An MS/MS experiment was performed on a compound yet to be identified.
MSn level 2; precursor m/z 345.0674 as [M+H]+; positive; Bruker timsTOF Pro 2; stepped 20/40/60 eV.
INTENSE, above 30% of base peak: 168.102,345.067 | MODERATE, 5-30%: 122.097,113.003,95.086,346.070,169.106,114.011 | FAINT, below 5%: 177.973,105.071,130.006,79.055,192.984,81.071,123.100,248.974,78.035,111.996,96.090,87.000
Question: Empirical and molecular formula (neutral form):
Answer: C14H17ClN2O4S
Question: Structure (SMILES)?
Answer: O=C(O)C1CC2CCCCC2N1S(=O)(=O)c1cncc(Cl)c1
